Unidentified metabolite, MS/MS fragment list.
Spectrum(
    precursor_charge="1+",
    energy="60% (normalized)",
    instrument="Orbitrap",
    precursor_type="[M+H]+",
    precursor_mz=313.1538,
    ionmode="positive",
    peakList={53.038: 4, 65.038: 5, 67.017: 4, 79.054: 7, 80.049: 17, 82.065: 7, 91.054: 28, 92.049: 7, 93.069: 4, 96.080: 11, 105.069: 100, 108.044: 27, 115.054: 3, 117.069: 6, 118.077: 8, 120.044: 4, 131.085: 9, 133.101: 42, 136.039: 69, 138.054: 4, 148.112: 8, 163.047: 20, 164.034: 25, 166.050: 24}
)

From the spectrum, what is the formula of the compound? C18H20N2O3
What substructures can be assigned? carboxylic acid; amide; benzene ring; pyridine
Identify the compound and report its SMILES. c1(C(C)C)ccc(CNC(=O)c2cc(C(=O)O)cnc2C)cc1
